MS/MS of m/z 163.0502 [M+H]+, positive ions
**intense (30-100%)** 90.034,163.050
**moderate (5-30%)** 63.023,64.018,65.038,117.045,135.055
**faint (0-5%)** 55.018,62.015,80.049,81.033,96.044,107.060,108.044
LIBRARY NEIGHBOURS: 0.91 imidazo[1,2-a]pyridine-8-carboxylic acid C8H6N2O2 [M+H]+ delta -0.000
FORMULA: C8H6N2O2
PRECURSOR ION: C8H7N2O2+
FRAGMENTS: 135.055 C7H7N2O+, 117.045 C7H5N2+
NEUTRAL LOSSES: CO (carbon monoxide) to 135.055, CH2O2 (formic acid (or H2O + CO)) to 117.045
SMILES: O=C(O)c1cn2ccccc2n1
NAME: Imidazo[1,2-a]pyridine-2-carboxylic acid
INSTRUMENT: Orbitrap ID-X, MSn scans merged into one pseudo-MS2
COLLISION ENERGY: NCE 20/40/60 merged
